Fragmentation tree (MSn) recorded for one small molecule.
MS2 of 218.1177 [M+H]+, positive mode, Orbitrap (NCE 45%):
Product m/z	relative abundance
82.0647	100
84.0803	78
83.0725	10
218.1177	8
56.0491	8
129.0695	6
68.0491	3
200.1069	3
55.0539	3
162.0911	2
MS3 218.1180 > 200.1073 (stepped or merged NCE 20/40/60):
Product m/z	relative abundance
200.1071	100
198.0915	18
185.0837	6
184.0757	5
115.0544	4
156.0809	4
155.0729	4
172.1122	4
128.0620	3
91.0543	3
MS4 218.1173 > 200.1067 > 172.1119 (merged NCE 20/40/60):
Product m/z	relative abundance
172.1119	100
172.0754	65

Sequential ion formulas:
C13H16NO2+ -(H2O)-> C13H14NO+ -(CO)-> C12H14N+
formula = C13H15NO2
class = Indolizidines
smiles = O=C1C=C2C=CC3CC2(O1)C1CCCCN31
main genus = Flueggea
